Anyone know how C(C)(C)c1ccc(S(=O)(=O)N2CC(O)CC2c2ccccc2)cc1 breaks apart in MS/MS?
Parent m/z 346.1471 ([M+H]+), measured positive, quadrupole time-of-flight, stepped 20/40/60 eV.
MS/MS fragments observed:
# Major
328.1375 [C19H22NO2S+] / 183.0483 [C9H11O2S+] / 145.0891 [C10H11N+] / 144.0815 [C10H10N+] / 129.0705 [C10H9+] / 119.0861 [C9H11+] / 91.0548 [C7H7+]
# Moderate
242.0853 [C11H16NO3S+] / 200.0748 [C9H14NO2S+] / 160.0765 [C10H10NO+] / 128.0625 [C10H8+] / 127.0549 [C10H7+] / 117.0700 [C9H9+] / 115.0548 [C9H7+] / 77.0395 [C6H5+]
